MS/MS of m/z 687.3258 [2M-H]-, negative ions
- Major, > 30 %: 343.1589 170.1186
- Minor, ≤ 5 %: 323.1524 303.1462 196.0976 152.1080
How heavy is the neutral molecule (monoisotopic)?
344.1660
What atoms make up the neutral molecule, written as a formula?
C15H22F2N4O3
Which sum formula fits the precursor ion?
C30H43F4N8O6-
Functional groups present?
carboxylic acid, urea, pyrazole
Structure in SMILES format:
CC(NC(=O)Nc1cnn(C)c1C(F)F)C1CC(C(=O)O)C1(C)C
Instrument:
Bruker timsTOF Pro 2
CE:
40 eV
Collision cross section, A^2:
258.9
